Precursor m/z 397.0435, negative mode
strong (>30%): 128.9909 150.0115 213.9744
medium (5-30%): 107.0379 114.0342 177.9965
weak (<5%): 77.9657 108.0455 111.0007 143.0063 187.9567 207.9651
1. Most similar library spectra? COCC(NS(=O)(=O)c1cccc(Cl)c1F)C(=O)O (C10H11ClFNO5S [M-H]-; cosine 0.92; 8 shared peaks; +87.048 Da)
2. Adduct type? [M-H]-
3. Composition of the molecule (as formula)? C17H16ClFN2O4S
4. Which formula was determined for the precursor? C17H15ClFN2O4S-
5. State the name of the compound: 5-chloro-2-fluoro-N-[1-(2-methoxyphenyl)-2-oxopyrrolidin-3-yl]benzene-1-sulfonamide
6. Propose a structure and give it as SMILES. Clc1ccc(F)c(S(=O)(=O)NC2CCN(c3ccccc3OC)C2=O)c1
7. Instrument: Bruker timsTOF Pro 2
8. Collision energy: 60 eV
9. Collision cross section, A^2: 187.6
